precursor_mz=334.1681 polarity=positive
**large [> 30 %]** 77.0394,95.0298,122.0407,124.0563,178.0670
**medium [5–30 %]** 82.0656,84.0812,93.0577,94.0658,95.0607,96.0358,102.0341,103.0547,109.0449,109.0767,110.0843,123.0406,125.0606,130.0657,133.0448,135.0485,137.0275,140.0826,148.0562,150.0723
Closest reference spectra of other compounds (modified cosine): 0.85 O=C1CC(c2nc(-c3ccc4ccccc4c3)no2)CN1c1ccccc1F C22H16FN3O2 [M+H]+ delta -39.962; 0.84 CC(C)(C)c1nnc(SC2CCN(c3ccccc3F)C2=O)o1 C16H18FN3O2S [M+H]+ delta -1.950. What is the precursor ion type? [M+H]+. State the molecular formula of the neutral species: C16H20FN5O2. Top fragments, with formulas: 178.0670 C10H9FNO+, 135.0485 C8H6FN+, 124.0563 C7H7FN+, 122.0407 C7H5FN+, 95.0298 C6H4F+. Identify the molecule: 3-[4-(4-amino-3-hydroxybutyl)-1H-1,2,3-triazol-1-yl]-1-(2-fluorophenyl)pyrrolidin-2-one. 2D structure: NCC(O)CCc1cn(C2CCN(c3ccccc3F)C2=O)nn1. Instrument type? Bruker timsTOF Pro 2. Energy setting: 60 eV. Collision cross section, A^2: 176.0.
